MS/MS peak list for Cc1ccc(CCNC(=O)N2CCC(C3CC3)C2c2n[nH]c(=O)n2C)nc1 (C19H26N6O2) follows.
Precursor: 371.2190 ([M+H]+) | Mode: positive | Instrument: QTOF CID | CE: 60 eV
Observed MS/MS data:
strong (>30%): 120.081
medium (5-30%): 92.050 107.073 110.097 163.087
weak (<5%): 77.038
CCS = 183.5
